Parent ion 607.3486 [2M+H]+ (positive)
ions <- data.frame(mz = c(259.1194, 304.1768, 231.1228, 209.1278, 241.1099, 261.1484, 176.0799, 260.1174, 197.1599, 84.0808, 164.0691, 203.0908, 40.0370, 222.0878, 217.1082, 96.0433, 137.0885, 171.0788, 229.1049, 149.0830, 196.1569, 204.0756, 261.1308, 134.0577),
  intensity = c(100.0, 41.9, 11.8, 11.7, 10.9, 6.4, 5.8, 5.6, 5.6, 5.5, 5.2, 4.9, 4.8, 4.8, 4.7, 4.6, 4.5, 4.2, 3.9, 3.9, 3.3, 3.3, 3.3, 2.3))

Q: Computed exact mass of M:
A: 303.1695
Q: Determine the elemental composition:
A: C15H21N5O2
Q: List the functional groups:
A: amide, tertiary amine, furan
Q: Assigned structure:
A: c1cc(CC(=O)N2Cc3nnc(C)n3CC2CN(C)C)co1
Q: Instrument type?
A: Bruker timsTOF Pro 2
Q: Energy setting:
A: 60 eV
Q: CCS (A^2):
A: 276.8
